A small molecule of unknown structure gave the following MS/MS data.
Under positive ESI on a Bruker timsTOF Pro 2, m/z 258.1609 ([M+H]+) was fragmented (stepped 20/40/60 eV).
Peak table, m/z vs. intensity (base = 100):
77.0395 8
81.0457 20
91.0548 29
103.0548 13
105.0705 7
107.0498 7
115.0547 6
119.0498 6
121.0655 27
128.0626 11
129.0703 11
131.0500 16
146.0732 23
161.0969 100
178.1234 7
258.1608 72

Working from [M+H]+: M = 258.1609 - 1.0073 = 257.1536 Da.
Filtering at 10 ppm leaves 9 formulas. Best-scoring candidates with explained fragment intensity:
C12H20FN3O2 -1.3 ppm, 47%
C15H19N3O +3.2 ppm, 91%
C13H24NO2P -3.3 ppm, 41%
C8H16FN9 +9.2 ppm, 26%
Top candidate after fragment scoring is C15H19N3O at +3.2 ppm with RDBE 8.
Here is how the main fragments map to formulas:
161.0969 C11H13O+, loss of C4H7N3
131.0500 C9H7O+, loss of C6H13N3
129.0703 C10H9+, loss of C5H11N3O
121.0655 C8H9O+, loss of C7H11N3
103.0548 C8H7+, loss of C7H13N3O
91.0548 C7H7+, loss of C8H13N3O; benzyl/tropylium
81.0457 C4H5N2+, loss of C11H15NO
Interpreted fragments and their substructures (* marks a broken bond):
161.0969 *CCCC(*)c1ccc(OC)cc1
131.0500 *CC(*)c1ccc(OC)cc1
121.0655 *C(*)c1ccc(OC)cc1
81.0457 *Cc1cc[nH]n1
Formula C15H19N3O - structure c1cc(C2CCCN2Cc2cc[nH]n2)ccc1OC.
